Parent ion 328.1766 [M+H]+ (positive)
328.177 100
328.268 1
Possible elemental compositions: C17H21N5O2 (-0.6 ppm), C12H21F4N5O (+3.4 ppm), C14H22FN5O3 (-4.1 ppm); 14 CHNOPSFCl formulas within 5 ppm. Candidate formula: C17H21N5O2. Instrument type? Orbitrap ID-X. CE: NCE 20%.
